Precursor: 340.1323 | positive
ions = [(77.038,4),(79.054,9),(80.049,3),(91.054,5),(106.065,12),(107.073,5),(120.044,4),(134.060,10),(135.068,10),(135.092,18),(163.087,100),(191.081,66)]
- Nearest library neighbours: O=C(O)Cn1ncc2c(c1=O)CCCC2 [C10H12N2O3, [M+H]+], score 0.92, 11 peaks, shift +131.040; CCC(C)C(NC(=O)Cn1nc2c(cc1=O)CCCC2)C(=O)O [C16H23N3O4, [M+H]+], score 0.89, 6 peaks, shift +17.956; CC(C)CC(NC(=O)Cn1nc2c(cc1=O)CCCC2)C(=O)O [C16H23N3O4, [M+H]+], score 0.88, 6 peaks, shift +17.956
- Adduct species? [M+H]+
- Formulas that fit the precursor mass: C15H21N3O4S (-0.7 ppm), C13H23FNO6P (+0.9 ppm), C12H19F2N3O6 (+2.5 ppm), C23H17NO2 (-2.7 ppm); 30 CHNOPSFCl formulas within 5 ppm
- Deduce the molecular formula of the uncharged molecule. C15H21N3O4S
- DBE: 7
- Functional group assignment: carboxylic acid; amide; thioether
- Structure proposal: CSCCC(NC(=O)Cn1nc2c(cc1=O)CCCC2)C(=O)O
- MS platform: Orbitrap ID-X, MSn scans merged into one pseudo-MS2
- Which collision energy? merged NCE 15/20/40/60
